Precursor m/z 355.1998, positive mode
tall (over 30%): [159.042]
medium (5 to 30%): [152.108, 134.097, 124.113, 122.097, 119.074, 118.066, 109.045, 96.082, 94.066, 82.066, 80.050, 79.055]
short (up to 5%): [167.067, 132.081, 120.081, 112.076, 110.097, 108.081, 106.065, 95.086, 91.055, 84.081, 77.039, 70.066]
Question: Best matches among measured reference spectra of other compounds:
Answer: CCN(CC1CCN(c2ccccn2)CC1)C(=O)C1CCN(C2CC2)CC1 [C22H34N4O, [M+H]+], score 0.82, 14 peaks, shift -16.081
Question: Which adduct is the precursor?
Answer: [M+H]+
Question: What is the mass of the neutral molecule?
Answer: 354.1919
Question: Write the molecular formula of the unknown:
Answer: C19H25F3N2O
Question: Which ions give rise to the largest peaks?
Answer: 159.042 C8H6F3+; 152.108 C9H14NO+; 124.113 C8H14N+; 122.097 C8H12N+; 109.045 C7H6F+; 96.082 C6H10N+; 82.066 C5H8N+; 80.050 C5H6N+
Question: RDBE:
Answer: 7
Question: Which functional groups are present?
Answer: amide; tertiary amine; benzene ring; piperidine; trifluoromethyl
Question: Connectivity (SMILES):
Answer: CC(CNC(=O)C1CCN(C2CC2)CC1)c1ccc(C(F)(F)F)cc1
Question: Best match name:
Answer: 1-cyclopropyl-N-{2-[4-(trifluoromethyl)phenyl]propyl}piperidine-4-carboxamide
Question: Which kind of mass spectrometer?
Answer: Bruker timsTOF Pro 2
Question: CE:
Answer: 60 eV
Question: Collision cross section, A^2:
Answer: 176.6
